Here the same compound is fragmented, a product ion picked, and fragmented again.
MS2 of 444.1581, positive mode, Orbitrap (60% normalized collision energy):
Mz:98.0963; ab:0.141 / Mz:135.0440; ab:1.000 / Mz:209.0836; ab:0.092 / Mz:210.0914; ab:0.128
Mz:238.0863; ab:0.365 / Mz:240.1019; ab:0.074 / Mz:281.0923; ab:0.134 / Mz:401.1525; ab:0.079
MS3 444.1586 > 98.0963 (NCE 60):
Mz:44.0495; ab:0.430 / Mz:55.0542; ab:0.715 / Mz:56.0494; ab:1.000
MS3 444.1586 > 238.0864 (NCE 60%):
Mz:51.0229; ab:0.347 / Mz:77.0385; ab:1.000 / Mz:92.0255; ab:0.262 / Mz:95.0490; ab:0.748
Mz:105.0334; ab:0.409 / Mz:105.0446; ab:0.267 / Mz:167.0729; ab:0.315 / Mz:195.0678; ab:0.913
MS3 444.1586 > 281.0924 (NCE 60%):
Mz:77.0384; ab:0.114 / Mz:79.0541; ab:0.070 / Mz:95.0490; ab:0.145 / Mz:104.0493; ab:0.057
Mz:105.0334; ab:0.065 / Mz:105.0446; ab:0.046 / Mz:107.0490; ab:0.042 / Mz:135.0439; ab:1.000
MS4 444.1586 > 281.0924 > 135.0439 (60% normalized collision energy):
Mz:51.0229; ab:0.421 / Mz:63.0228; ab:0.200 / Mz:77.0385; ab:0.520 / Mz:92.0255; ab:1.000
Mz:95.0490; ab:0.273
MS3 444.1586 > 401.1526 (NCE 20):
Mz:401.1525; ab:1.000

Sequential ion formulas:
C22H26N3O5S+ -(C16H14N2O5S)-> C6H12N+
C22H26N3O5S+ -(C6H13NO2S)-> C16H13N2O3+
C22H26N3O5S+ -(CHNO)-> C21H25N2O4S+
Q: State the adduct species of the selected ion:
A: [M+H]+
Q: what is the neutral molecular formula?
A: C22H25N3O5S
Q: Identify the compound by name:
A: 1-{2-METHOXY-5-[5-(2-METHOXYPHENYL)-1,3,4-OXADIAZOL-2-YL]BENZENESULFONYL}AZEPANE
Q: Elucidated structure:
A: COc1ccccc1-c1nnc(-c2ccc(OC)c(S(=O)(=O)N3CCCCCC3)c2)o1
